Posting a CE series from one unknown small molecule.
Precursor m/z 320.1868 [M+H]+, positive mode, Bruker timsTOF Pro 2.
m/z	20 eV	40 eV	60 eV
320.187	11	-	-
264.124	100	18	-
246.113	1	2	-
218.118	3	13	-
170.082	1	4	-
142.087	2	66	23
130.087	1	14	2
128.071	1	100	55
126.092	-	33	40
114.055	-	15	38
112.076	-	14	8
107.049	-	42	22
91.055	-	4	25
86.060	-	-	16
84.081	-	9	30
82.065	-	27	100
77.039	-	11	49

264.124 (C14H18NO4+) is most intense at low collision energy but is overtaken by 82.065 (C5H8N+) at high collision energy.
fragments	264.124 C14H18NO4+; 218.118 C13H16NO2+; 142.087 C7H12NO2+; 130.087 C6H12NO2+; 128.071 C6H10NO2+; 126.092 C7H12NO+; 114.055 C5H8NO2+; 112.076 C6H10NO+
formula	C18H25NO4
smiles	CC(C)(C)c1ccccc1OCC(=O)N1CCC(C(=O)O)CC1
name	1-[2-(2-tert-butylphenoxy)acetyl]piperidine-4-carboxylic acid
